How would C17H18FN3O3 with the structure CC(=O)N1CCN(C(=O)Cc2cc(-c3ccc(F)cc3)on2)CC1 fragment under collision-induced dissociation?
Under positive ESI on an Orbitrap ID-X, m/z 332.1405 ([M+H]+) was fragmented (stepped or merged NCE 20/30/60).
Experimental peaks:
44.0493	9	C2H6N+
68.9967	4
70.0647	4	C4H8N+
86.0596	7	C4H8NO+
87.0913	76	C4H11N2+
112.0753	4	C6H10NO+
121.0444	10
123.0237	31
128.0491	6	C9H6N+
129.1019	31	C6H13N2O+
148.0554	21	C9H7FN+
176.0505	7	C10H7FNO+
204.0456	45	C11H7FNO2+
247.0879	3	C13H12FN2O2+
290.1302	100	C15H17FN3O2+
332.1401	57	C17H19FN3O3+
